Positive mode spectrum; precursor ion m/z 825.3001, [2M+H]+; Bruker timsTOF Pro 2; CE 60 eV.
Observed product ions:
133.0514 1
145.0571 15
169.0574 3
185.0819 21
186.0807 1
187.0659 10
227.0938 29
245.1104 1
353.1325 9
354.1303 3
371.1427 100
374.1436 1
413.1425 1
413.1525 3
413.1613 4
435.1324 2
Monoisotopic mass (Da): 412.1459. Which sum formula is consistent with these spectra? C20H18F2N6O2. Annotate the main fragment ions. 371.1427 C18H17F2N6O+, 169.0574 C8H7F2N2+, 145.0571 C6H7F2N2+. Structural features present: amide, nitrile, benzene ring, pyrazole, pyrimidine, aryl fluoride. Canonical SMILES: CC(=O)Nc1cc(F)c(F)cc1NC(=O)CCc1c(C)nc2c(C#N)cnn2c1C. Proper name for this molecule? 3-{3-cyano-5,7-dimethylpyrazolo[1,5-a]pyrimidin-6-yl}-N-(2-acetamido-4,5-difluorophenyl)propanamide.
